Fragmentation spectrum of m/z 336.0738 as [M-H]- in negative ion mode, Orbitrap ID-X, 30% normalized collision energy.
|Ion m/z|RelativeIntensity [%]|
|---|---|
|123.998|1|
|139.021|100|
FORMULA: C16H19NO3S2
SMILES: CC(=O)c1ccc(CCNS(=O)(=O)Cc2cccc(C)c2)s1
